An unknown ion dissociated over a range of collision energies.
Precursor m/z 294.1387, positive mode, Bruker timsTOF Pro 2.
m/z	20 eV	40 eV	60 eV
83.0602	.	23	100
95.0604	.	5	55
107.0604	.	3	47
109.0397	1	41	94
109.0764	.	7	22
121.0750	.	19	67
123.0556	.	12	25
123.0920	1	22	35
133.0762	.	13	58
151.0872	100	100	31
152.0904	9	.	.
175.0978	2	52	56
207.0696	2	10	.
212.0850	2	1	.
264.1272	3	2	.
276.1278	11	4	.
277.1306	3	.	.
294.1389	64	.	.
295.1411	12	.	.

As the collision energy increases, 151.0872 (C8H11N2O+) gives way to 83.0602 (C4H7N2+) as the dominant ion.
Adduct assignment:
[M+H]+
Fragment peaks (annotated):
276.1278 C13H18N5S+; 151.0872 C8H11N2O+; 133.0762 C8H9N2+; 123.0920 C7H11N2+; 123.0556 C6H7N2O+; 121.0750 C7H9N2+; 109.0764 C6H9N2+; 109.0397 C5H5N2O+
Anyone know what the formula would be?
C13H19N5OS
Structure, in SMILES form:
CC(C)c1nsc(NC2CCOC2c2nccn2C)n1
